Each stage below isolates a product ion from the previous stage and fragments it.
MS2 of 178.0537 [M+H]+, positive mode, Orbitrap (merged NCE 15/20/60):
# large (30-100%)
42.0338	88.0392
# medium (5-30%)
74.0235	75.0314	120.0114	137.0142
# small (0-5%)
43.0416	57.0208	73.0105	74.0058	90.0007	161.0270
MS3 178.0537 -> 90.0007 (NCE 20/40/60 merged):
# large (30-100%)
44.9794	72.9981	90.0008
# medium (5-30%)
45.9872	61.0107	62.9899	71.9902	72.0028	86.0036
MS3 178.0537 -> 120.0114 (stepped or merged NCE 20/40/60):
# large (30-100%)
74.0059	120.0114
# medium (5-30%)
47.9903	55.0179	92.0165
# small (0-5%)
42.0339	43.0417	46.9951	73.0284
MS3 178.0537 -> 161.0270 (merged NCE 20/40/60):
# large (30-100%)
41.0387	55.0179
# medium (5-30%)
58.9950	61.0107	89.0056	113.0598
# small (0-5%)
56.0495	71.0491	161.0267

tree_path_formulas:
C6H12NO3S+ -(C4H8O2)-> C2H4NOS+
C6H12NO3S+ -(C3H6O)-> C3H6NO2S+
C6H12NO3S+ -(H3N)-> C6H9O3S+
FORMULA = C6H11NO3S
NAME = Alliin
SMILES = C=CC[S+]([O-])CC(N)C(=O)O
